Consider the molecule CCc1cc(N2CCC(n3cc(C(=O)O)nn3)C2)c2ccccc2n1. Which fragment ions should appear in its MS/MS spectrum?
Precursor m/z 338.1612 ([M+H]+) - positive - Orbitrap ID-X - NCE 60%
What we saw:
INTENSE, over 30%	225.139 185.107
MODERATE, 5 to 30%	208.112 193.089 198.128 157.088 197.107 195.092 210.115 182.096 209.107 158.096
FAINT, up to 5%	170.084 184.099 196.099 171.104
